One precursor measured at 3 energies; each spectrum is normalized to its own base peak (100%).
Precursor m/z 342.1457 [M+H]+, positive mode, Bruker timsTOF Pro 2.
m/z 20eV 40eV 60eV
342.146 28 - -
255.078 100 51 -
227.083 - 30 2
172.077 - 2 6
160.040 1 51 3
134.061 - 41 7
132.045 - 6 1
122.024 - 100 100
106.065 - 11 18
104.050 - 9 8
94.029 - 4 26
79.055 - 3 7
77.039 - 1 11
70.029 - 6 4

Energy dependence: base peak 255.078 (C14H11N2O3+) at low CE -> 122.024 (C6H4NO2+) at high CE.
What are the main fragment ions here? 255.078 C14H11N2O3+, 227.083 C13H11N2O2+, 160.040 C9H6NO2+, 134.061 C8H8NO+, 122.024 C6H4NO2+, 106.065 C7H8N+, 94.029 C5H4NO+, 77.039 C6H5+
Give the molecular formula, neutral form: C18H19N3O4
SMILES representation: Cc1c(NC(=O)c2ccc(O)nc2)cccc1C(=O)N1CCOCC1
